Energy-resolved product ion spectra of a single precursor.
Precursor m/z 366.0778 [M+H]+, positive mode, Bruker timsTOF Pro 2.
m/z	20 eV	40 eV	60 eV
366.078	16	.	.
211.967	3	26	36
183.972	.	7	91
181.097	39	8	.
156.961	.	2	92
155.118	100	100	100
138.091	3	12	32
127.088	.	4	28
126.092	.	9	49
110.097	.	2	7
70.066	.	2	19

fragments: 211.967 C9H4Cl2NO+; 183.972 C8H4Cl2N+; 181.097 C9H13N2O2+; 155.118 C8H15N2O+; 138.091 C8H12NO+; 127.088 C6H11N2O+; 126.092 C7H12NO+; 70.066 C4H8N+
formula: C17H17Cl2N3O2
smiles: O=C(c1[nH]c2ccc(Cl)cc2c1Cl)N1CCC(N2CCCC2=O)C1
